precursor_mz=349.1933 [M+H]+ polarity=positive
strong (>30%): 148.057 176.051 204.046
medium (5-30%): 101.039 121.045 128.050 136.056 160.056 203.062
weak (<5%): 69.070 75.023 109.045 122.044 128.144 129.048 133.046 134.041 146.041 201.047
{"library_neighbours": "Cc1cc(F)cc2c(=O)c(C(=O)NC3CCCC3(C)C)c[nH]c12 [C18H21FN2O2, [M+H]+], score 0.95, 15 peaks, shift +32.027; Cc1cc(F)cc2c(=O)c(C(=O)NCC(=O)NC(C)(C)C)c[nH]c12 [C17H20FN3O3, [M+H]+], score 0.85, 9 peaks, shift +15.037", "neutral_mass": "348.1849", "candidate_formulas": "C11H27ClF2N6O2 (+2.3 ppm), C19H25FN2O3 (+3.2 ppm), C19H28N2O2S (-3.2 ppm), C15H24N8S (+4.5 ppm); 40 CHNOPSFCl formulas within 10 ppm", "formula": "C19H25FN2O3", "fragments": "204.046 C11H7FNO2+, 203.062 C11H8FN2O+, 176.051 C10H7FNO+, 160.056 C10H7FN+, 148.057 C9H7FN+, 146.041 C9H5FN+, 136.056 C8H7FN+, 109.045 C7H6F+", "groups": "amide, alcohol, benzene ring, pyridine, aryl fluoride", "smiles": "CC(C)CC(CCO)CNC(=O)c1c[nH]c2c(C)cc(F)cc2c1=O", "instrument": "Bruker timsTOF Pro 2", "collision_energy": "60 eV", "ccs": "187.0"}
